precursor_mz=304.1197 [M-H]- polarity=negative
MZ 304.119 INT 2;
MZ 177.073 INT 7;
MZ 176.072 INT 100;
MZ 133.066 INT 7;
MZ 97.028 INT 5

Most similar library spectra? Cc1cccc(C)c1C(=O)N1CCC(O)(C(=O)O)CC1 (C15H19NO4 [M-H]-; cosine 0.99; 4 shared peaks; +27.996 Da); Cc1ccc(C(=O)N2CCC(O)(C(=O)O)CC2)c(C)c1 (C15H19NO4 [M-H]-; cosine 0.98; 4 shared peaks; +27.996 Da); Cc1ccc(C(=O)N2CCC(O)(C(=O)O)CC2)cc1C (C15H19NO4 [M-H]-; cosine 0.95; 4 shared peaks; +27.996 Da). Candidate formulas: C16H19NO5 (+2.1 ppm), C9H22ClF2N5S (+5.7 ppm), C14H16FN5O2 (-6.0 ppm); 29 CHNOPSFCl formulas within 10 ppm. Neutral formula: C16H19NO5. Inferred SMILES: O=C(O)CC1(NC(=O)c2ccc3c(c2)CCOC3)CCOC1. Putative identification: 2-[3-(3,4-dihydro-1H-2-benzopyran-6-amido)oxolan-3-yl]acetic acid. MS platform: Bruker timsTOF Pro 2. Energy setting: 40 eV. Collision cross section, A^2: 177.8.
